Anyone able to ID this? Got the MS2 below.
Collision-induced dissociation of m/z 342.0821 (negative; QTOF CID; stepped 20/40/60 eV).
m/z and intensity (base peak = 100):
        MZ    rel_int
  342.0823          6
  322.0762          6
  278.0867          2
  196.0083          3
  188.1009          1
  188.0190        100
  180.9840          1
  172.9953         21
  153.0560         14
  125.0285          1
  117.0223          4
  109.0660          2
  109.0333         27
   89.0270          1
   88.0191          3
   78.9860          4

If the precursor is [M-H]-, then M = 342.0821 + 1.0073 = 343.0894 Da.
Only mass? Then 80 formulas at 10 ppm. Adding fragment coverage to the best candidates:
C14H16F2N3O3P -1.0 ppm, 99%
C15H18FNO5S +1.2 ppm, 100%
C17H15FN3O2P +2.3 ppm, 100%
C9H19FN5O4PS +4.2 ppm, 99%
Equally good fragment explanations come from C15H18FNO5S and C17H15FN3O2P. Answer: C15H18FNO5S, with +1.2 ppm error and RDBE 7.
Identify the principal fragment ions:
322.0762 C15H16NO5S-, loss of hydrogen fluoride (FH)
188.0190 C7H7FNO2S-, loss of C8H10O3
172.9953 C6H4FNO2S-, loss of C9H13O3
153.0560 C8H9O3-, loss of C7H8FNO2S
117.0223 C7H3NO-, loss of C8H14FO4S
88.0191 C6H2N-, loss of C9H15FO5S
78.9860 CH3O2S-, loss of C14H14FNO3
Putative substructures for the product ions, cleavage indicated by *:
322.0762 *c1ccc(S(C)(=O)=O)cc1NC(=O)CC1(C(=O)O)CCCC1
188.0190 *Nc1cc(S(C)(=O)=O)ccc1F
172.9953 *Nc1cc(S(*)(=O)=O)ccc1F
153.0560 *C(=O)CC1(C(=O)O)CCCC1
Top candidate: 1-{[(2-fluoro-5-methanesulfonylphenyl)carbamoyl]methyl}cyclopentane-1-carboxylic acid, C15H18FNO5S, SMILES CS(=O)(=O)c1ccc(F)c(NC(=O)CC2(C(=O)O)CCCC2)c1
